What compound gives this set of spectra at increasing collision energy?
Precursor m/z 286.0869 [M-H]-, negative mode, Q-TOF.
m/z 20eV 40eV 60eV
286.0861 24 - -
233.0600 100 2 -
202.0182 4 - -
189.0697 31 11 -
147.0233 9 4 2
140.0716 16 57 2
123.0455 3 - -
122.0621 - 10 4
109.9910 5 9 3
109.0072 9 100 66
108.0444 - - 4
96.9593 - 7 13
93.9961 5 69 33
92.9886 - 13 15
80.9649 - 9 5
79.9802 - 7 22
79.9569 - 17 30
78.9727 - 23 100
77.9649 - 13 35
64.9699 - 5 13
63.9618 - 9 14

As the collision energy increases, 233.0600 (C8H13N2O4S-) gives way to 78.9727 (HNO2S-) as the dominant ion.
Fragments	233.0600 C8H13N2O4S-, 189.0697 C7H13N2O2S-, 140.0716 C7H10NO2-, 122.0621 C7H8NO-, 109.0072 CH5N2O2S-, 96.9593 HO4S-, 93.9961 CH4NO2S-, 92.9886 CH3NO2S-
Formula	C11H17N3O4S
Smiles	CC1C2CN(S(=O)(=O)N(C)CCC#N)C1(C(=O)O)C2
